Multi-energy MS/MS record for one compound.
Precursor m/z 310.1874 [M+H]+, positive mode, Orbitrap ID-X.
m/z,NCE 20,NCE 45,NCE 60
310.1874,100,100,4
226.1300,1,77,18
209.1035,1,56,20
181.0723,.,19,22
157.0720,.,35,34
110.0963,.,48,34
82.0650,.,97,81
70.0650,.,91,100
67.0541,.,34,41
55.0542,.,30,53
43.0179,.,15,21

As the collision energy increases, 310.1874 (C14H24N5O3+) gives way to 70.0650 (C4H8N+) as the dominant ion.
Question: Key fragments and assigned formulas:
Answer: 226.1300 C9H16N5O2+, 209.1035 C9H13N4O2+, 181.0723 C7H9N4O2+, 157.0720 C5H9N4O2+, 110.0963 C7H12N+, 82.0650 C5H8N+, 70.0650 C4H8N+, 67.0541 C5H7+
Question: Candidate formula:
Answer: C14H23N5O3
Question: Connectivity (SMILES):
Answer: COc1nc(NC2CCN(C3CCOCC3)C2)nc(OC)n1
